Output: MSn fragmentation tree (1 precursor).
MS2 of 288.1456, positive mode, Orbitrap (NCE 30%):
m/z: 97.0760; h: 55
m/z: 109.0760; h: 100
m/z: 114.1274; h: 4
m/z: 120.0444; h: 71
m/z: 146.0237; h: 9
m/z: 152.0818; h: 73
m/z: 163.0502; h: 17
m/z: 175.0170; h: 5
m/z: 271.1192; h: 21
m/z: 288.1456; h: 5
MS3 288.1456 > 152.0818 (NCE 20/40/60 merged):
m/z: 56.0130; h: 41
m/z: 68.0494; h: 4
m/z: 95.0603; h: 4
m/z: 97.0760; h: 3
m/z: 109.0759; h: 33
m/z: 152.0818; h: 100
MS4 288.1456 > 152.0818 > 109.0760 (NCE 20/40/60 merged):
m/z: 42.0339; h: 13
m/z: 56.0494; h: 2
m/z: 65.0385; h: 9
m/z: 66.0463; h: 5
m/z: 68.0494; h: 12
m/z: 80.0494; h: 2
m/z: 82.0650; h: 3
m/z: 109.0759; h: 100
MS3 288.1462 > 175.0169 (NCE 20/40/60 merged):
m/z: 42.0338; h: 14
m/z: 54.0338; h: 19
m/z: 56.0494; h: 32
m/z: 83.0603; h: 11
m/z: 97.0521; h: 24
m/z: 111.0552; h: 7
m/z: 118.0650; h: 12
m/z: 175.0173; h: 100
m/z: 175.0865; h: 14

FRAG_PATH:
C14H18N5O2+ -(C7H8N2O)-> C7H10N3O+ -(CHNO)-> C6H9N2+
Adduct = [M+H]+
Formula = C14H17N5O2
Smiles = Cc1cc(CNC(=O)Nc2ccc(C(N)=O)cc2)n(C)n1
